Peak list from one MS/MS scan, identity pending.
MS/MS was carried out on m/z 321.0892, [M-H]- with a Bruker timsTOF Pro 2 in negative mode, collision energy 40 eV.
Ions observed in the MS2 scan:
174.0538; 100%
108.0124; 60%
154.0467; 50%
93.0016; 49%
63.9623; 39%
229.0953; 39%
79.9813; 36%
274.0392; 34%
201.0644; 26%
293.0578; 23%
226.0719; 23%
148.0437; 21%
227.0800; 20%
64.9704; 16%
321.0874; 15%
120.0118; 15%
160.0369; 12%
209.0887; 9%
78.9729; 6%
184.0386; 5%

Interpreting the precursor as [M-H]- gives M = 321.0892 + 1.0073, i.e. 322.0965 Da.
Of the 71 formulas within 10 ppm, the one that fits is C13H17F3N2O2S (+0.6 ppm, RDBE 5).
Observed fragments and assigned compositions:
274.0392 C11H9F3N2OS-, loss of C2H7O
229.0953 C11H12F3N2-, loss of C2H4O2S
201.0644 C9H8F3N2-, loss of C4H8O2S
174.0538 C8H7F3N-, loss of C5H9NO2S
154.0467 C8H6F2N-, loss of C5H10FNO2S
108.0124 C2H6NO2S-, loss of C11H10F3N
93.0016 C2H5O2S-, loss of C11H11F3N2
79.9813 H2NO2S-, loss of C13H14F3N
63.9623 O2S-, loss of C13H16F3N2
In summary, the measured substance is S(=O)(=O)(CC)NC1CCN(c2ccc(C(F)(F)F)cc2)C1, of composition C13H17F3N2O2S.
